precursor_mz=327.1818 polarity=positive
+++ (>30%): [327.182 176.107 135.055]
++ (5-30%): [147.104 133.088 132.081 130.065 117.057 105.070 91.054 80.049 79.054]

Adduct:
[M+H]+
What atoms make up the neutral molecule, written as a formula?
C18H22N4O2
What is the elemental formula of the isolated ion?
C18H23N4O2+
Annotated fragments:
176.107 C11H14NO+, 135.055 C7H7N2O+, 132.081 C9H10N+, 91.054 C7H7+, 80.049 C5H6N+
Assign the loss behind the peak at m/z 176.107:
C7H9N3O
What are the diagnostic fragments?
91.054 = benzyl/tropylium
Double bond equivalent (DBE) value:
10
What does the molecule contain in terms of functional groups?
amide, aniline nitrogen, benzene ring, pyridine, morpholine
Write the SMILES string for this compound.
CNc1ccc(C(=O)NCc2cccc(N3CCOCC3)c2)cn1
Instrument:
Orbitrap ID-X
CE:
merged NCE 20/60
